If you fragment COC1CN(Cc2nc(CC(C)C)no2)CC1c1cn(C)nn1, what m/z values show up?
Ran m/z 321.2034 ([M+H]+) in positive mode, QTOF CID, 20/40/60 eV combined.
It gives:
195.1258:100[C9H15N4O+] 135.0925:29 126.0923:8 321.2044:7[C15H25N6O2+] 94.0658:6[C6H8N+] 111.0687:2 124.0767:2[C7H10NO+] 137.0722:2[C7H9N2O+] 122.0850:2[C7H10N2+] 152.0942:2
CCS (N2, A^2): 179.8
